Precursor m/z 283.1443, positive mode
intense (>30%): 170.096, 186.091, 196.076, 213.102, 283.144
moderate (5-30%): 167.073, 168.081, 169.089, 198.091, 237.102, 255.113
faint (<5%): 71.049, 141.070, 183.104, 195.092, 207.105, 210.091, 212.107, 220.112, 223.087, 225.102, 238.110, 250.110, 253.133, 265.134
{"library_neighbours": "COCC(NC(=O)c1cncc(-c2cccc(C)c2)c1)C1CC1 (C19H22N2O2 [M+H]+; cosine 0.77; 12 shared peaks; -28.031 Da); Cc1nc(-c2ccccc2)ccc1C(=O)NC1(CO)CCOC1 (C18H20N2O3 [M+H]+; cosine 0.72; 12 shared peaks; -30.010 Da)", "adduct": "[M+H]+", "candidate_formulas": "C17H18N2O2 (+0.7 ppm), C11H24Cl2N4 (-2.8 ppm), C14H19FN2O3 (-3.4 ppm), C12H19ClN6 (+3.7 ppm); 11 CHNOPSFCl formulas within 5 ppm", "formula": "C17H18N2O2", "fragments": "213.102 C13H13N2O+; 196.076 C13H10NO+; 170.096 C12H12N+", "smiles": "c1(C)cccc(-c2cncc(C(=O)NC3CCOC3)c2)c1", "instrument": "Orbitrap ID-X", "collision_energy": "NCE 45%"}
